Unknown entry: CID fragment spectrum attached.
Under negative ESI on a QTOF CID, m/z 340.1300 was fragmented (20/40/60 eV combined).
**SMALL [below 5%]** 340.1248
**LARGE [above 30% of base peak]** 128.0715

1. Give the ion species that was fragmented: [M-H]-
2. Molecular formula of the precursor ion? C18H18N3O4-
3. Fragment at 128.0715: C6H10NO2-
4. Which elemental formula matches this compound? C18H19N3O4
5. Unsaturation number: 11
6. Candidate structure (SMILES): O=C(O)C1CCN(C(=O)Nc2ccnc(Oc3ccccc3)c2)CC1
